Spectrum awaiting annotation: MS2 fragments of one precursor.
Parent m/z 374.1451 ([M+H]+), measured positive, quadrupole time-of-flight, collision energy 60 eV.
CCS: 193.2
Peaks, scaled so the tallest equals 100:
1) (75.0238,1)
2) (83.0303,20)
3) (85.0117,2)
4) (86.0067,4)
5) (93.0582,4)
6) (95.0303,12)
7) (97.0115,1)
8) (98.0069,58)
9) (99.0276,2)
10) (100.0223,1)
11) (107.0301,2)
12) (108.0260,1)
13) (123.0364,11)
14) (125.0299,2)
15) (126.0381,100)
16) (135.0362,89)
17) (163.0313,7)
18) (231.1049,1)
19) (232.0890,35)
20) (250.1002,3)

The [M+H]+ assignment implies a neutral mass of 374.1451 - 1.0073 = 373.1378 Da.
For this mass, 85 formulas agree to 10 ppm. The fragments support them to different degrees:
C13H23F3N3O4P 0.0 ppm, 100%
C12H19F4N5O4 +1.4 ppm, 100%
C18H20FN5OS +1.5 ppm, 100%
C15H18F3N5O3 +4.4 ppm, 100%
Fragment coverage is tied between C18H20FN5OS and C12H19F4N5O4; the assignment is C18H20FN5OS (+1.5 ppm, RDBE 11).
Identify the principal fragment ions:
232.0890 C12H11FN3O+, loss of C6H10N2S
95.0303 C6H4F+, loss of C12H17N5OS
Assign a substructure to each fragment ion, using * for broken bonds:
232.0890 *C(=O)c1nc(CCC)n(-c2ccccc2F)n1
95.0303 *c1ccccc1F
Verdict: 1-(2-fluorophenyl)-5-propyl-N-[1-(1,3-thiazol-2-yl)propyl]-1H-1,2,4-triazole-3-carboxamide, formula C18H20FN5OS, SMILES CCCc1nc(C(=O)NC(CC)c2nccs2)nn1-c1ccccc1F.
